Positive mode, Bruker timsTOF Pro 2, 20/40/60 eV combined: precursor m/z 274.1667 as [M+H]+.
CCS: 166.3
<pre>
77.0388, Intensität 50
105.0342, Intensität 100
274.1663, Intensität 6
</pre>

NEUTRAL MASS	273.1590
FORMULA	C14H19N5O
DIAGNOSTIC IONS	105.0342 = benzoyl, 77.0388 = phenyl
GROUPS	amide, benzene ring
SMILES	CCCCn1nnc(CN(C)C(=O)c2ccccc2)n1
